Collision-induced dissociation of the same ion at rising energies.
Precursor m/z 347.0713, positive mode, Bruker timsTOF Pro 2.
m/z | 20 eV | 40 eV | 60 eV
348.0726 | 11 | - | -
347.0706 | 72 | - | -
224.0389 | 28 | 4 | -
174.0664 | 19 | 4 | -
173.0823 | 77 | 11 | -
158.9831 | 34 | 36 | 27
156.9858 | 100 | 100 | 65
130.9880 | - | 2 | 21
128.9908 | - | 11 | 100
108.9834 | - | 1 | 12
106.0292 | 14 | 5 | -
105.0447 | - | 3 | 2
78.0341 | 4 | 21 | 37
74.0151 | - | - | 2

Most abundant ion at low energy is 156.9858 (C7H3ClFO+); at high energy it is 128.9908 (C6H3ClF+).
Question: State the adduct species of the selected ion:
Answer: [M+H]+
Question: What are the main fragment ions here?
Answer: 224.0389 C10H8ClFN3+, 174.0664 C9H8N3O+, 173.0823 C9H9N4+, 156.9858 C7H3ClFO+, 128.9908 C6H3ClF+, 108.9834 C6H2Cl+, 78.0341 C5H4N+
Question: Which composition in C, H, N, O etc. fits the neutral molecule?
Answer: C16H12ClFN4O2
Question: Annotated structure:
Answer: O=C(NCCc1noc(-c2ccccn2)n1)c1cc(Cl)ccc1F
